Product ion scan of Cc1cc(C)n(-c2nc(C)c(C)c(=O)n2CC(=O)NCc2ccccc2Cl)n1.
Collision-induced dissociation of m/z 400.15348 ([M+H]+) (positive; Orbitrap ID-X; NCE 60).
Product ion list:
| ProductMz | Abund | annotation |
| ----- | ----- | ----- |
| 231.12375 | 69 | C12H15N4O+ |
| 219.12407 | 857 | C11H15N4O+ |
| 189.06328 | 117 |  |
| 160.08640 | 79 |  |
| 141.00955 | 75 |  |
| 125.01481 | 629 | C7H6Cl+ |
| 123.05489 | 373 | C6H7N2O+ |
| 109.07558 | 999 | C6H9N2+ |
| 97.07557 | 462 | C5H9N2+ |
| 54.03348 | 104 | C3H4N+ |
